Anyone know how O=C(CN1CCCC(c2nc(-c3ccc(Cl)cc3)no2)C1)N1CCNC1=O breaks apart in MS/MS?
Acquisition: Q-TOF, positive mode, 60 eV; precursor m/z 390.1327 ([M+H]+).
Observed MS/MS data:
94.0653:3 96.0811:8 99.0560:8 111.0001:13 124.0762:26 127.0509:21 138.0109:6 151.0063:3 165.0220:100 179.0017:5 233.0489:2
